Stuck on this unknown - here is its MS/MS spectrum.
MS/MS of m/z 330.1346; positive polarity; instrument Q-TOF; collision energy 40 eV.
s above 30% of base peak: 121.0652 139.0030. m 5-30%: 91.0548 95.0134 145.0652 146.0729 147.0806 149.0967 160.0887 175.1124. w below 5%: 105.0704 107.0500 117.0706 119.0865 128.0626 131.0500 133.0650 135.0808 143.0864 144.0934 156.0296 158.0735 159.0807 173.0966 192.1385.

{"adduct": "[M+H]+", "formula": "C18H19NO5", "smiles": "COc1ccc2c(c1)CC(C)N(C(=O)c1ccc(C(=O)O)o1)C2C"}
